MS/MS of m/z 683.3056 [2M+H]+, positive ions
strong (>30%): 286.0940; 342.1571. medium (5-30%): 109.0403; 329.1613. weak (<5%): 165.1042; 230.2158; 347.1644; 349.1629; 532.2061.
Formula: C17H19N5O3
Fragments: 342.1571 C17H20N5O3+; 286.0940 C13H12N5O3+; 109.0403 C5H5N2O+
Smiles: Cc1cc(C(=O)Nc2cccc(-c3noc(=O)[nH]3)c2)nn1C(C)(C)C
Instrument: Bruker timsTOF Pro 2
Collision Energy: 20/40/60 eV combined
Ccs: 277.1
